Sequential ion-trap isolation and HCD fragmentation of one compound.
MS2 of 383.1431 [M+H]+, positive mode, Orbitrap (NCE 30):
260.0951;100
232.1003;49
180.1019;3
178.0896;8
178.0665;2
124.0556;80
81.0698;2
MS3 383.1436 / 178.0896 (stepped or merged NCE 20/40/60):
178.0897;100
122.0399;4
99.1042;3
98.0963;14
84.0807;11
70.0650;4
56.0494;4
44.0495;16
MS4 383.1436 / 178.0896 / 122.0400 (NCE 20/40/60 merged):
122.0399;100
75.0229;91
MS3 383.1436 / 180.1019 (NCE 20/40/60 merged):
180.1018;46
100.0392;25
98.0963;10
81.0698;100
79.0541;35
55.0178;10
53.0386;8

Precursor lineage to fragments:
C18H24FN2O4S+, minus C11H8FNO2 gives C7H16NO2S+, minus C3H6N gives C4H10O2S+
C18H24FN2O4S+, minus C8H10FNO2S gives C10H14NO2+
1. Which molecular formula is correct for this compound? C18H23FN2O4S
2. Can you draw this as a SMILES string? C1CCC(CS(C)(=O)=O)CN1C(=O)C1CC(=O)N(c2cccc(F)c2)C1
